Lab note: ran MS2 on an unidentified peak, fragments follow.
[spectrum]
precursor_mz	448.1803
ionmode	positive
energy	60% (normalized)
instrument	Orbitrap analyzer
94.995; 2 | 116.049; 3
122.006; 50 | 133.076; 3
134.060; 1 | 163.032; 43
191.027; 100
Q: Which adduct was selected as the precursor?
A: [M+H]+
Q: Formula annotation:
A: C24H25N5O2S
Q: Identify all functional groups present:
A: amide, benzene ring, piperidine, thiophene, pyrazole
Q: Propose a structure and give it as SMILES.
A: Cc1ccccc1-c1noc(CC2CCCN(C(=O)c3cc(-c4cccs4)nn3C)C2)n1
